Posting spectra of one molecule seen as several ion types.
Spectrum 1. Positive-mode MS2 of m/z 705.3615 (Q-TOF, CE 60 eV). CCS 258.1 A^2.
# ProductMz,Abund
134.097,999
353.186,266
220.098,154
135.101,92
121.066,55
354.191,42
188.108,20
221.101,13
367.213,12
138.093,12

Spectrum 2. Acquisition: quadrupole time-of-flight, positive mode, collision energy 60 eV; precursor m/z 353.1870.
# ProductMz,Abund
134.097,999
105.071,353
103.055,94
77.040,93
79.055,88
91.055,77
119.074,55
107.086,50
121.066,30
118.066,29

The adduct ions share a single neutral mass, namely 352.1771 from 705.3615 as [2M+H]+, 352.1797 from 353.1870 as [M+H]+.
1. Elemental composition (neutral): C21H24N2O3
2. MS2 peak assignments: from the [M+H]+ precursor, 134.097 C9H12N+; 105.071 C8H9+; 103.055 C8H7+; 79.055 C6H7+; 77.040 C6H5+
3. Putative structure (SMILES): Cc1cccc(N2CC(C(=O)NCCc3cccc(O)c3)CC2=O)c1C
